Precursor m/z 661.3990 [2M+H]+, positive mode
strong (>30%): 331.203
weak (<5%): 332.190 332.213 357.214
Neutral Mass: 330.1943
Formula: C19H26N2O3
Instrument: Bruker timsTOF Pro 2
Collision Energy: 20 eV
Ccs: 253.7
